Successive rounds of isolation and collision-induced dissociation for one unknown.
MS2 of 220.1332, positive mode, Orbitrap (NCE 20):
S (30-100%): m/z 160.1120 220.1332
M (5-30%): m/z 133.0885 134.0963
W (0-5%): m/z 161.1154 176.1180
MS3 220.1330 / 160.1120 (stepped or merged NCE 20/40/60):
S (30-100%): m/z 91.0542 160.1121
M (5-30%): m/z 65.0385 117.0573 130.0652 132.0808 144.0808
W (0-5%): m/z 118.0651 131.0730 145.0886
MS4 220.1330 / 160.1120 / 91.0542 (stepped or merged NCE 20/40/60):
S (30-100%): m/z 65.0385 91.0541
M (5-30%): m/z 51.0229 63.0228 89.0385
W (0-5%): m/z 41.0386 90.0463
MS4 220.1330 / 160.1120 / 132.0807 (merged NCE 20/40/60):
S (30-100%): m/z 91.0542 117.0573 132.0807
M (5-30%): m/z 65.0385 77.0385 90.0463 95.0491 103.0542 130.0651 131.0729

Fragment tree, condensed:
C13H18NO2+, minus C2H4O2 gives C11H14N+, minus C4H7N gives C7H7+
C13H18NO2+, minus C2H4O2 gives C11H14N+, minus C2H4 gives C9H10N+
Selected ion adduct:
[M+H]+
Anyone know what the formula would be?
C13H17NO2
Putative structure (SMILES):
CC(CC(=O)O)N1CCCc2ccccc21
